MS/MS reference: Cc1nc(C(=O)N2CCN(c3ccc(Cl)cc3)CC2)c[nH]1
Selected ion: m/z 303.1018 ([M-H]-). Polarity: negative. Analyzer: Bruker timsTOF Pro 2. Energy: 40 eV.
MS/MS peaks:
• 81.0470(100) <C4H5N2->
• 126.0113(62) <C6H5ClN->
• 150.0675(31) <C7H8N3O->
• 234.0440(17)
• 195.0700(11) <C10H12ClN2->
• 152.0263(4)
• 277.0868(4) <C13H14ClN4O->
• 123.0557(3) <C6H7N2O->
• 164.0835(3) <C8H10N3O->
• 135.0559(3) <C7H7N2O->
• 106.0421(3)
• 126.9949(3)
• 155.0626(3)
CCS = 178.3
